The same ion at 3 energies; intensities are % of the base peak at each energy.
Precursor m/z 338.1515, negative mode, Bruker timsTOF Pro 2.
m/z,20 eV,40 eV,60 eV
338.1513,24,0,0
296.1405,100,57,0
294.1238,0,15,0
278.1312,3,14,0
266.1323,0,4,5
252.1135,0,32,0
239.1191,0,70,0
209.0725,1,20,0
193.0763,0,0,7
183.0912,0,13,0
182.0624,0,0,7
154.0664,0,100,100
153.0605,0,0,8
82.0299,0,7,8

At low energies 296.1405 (C17H18N3O2-) dominates the spectrum; 154.0664 (C11H8N-) does so at high energies.
adduct	[M-H]-
formula	C19H21N3O3
smiles	c1ccccc1-c1cc(CNC(=O)C2CC(O)CN2C(C)=O)ccn1
